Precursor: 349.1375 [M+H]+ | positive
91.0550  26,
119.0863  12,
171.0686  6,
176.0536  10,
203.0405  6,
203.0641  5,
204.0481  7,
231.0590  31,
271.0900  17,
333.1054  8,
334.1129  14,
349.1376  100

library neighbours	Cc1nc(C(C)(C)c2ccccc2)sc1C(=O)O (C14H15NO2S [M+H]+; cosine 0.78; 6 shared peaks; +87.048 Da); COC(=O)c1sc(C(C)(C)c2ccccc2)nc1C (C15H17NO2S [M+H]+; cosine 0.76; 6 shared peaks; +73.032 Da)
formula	C21H20N2OS
precursor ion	C21H21N2OS+
diagnostic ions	91.0550 = benzyl/tropylium
name	1-methyl-5-[2-(2-phenylpropan-2-yl)-1,3-thiazol-4-yl]-2,3-dihydro-1H-indol-2-one
smiles	c1ccccc1C(C)(C)c1nc(-c2ccc3c(c2)CC(=O)N3C)cs1
instrument	Bruker timsTOF Pro 2
collision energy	20/40/60 eV combined
ccs	187.9
